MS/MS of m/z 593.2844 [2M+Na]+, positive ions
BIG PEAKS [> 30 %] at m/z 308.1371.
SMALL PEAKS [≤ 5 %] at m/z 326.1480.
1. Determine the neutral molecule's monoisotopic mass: 285.1477
2. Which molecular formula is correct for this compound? C16H19N3O2
3. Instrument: Bruker timsTOF Pro 2
4. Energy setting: 20 eV
5. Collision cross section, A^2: 248.2
